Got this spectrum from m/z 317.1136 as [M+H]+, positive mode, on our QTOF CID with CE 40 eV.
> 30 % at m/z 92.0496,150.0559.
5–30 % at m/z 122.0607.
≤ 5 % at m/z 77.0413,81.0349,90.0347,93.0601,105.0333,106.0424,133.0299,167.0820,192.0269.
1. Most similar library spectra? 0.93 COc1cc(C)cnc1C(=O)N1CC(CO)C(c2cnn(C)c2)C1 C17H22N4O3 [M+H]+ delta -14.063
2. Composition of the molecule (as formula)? C16H16N2O5
3. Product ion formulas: 150.0559 C8H8NO2+, 122.0607 C7H8NO+, 105.0333 C7H5O+, 92.0496 C6H6N+
4. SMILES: COc1cc(C)cnc1C(=O)N1CCc2occc2C1C(=O)O
5. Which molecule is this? 5-(3-methoxy-5-methylpyridine-2-carbonyl)-4H,5H,6H,7H-furo[3,2-c]pyridine-4-carboxylic acid
